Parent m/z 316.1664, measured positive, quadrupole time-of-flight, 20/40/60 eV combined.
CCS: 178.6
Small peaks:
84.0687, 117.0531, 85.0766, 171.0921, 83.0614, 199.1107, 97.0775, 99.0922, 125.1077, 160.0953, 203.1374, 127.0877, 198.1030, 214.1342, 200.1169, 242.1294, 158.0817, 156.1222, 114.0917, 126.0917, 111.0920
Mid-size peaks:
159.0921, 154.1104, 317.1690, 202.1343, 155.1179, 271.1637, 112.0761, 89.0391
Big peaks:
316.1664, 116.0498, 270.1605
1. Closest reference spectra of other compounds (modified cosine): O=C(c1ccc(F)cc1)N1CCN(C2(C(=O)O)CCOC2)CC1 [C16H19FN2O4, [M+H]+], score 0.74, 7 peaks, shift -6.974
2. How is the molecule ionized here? [M+H]+
3. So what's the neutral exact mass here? 315.1583
4. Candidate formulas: C14H28ClF2NS (-2.5 ppm), C17H21N3O3 (+2.6 ppm), C15H23F2N3S (+3.3 ppm); 33 CHNOPSFCl formulas within 10 ppm
5. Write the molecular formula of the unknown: C17H21N3O3
6. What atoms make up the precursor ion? C17H22N3O3+
7. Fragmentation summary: 270.1605 C16H20N3O+; 159.0921 C10H11N2+; 116.0498 C8H6N+
8. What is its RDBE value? 9
9. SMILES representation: C1CN(Cc2cccc(C#N)c2)CCN1C1(C(=O)O)CCOC1
